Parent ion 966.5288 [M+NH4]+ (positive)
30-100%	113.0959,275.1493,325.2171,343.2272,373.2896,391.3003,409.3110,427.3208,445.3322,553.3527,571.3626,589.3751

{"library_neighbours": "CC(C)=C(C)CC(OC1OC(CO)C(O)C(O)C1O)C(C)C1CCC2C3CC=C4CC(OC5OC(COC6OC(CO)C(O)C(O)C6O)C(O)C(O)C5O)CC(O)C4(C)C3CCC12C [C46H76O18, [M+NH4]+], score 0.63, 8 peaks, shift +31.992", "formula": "C46H76O20", "class": "Steroidal glycosides", "smiles": "CC(C)=C(C)CC(O)C(C)C1CCC2C3C4OC4C4(O)CC(OC5OC(CO)C(OC6OC(CO)C(OC7OC(CO)C(O)C(O)C7O)C(O)C6O)C(O)C5O)CC(O)C4(C)C3CCC12C", "instrument": "Orbitrap ID-X", "collision_energy": "NCE 20"}
